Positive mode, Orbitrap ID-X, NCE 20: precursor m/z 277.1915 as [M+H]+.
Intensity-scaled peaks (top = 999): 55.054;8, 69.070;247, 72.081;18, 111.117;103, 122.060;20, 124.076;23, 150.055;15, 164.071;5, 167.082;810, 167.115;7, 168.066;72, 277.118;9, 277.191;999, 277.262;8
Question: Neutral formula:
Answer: C16H24N2O2
Question: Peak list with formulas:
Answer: 167.082 C8H11N2O2+; 111.117 C8H15+; 69.070 C5H9+
Question: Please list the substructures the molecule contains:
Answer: amide
Question: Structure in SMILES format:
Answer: CC1CCCCC1CNC(=O)c1noc2c1CCCC2
